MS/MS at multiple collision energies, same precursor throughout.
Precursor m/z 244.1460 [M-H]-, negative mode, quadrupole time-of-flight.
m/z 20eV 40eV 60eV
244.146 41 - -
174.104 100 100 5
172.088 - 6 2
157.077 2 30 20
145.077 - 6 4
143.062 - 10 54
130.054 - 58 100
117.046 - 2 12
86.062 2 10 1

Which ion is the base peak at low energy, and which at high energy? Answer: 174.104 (C10H12N3-) and 130.054 (C8H6N2-), respectively.
Give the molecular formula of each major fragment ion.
174.104 C10H12N3-; 157.077 C10H9N2-; 143.062 C9H7N2-; 130.054 C8H6N2-; 117.046 C7H5N2-; 86.062 C4H8NO-
Which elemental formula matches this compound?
C14H19N3O
Candidate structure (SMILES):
CCCC(=O)NCCCc1nc2ccccc2[nH]1
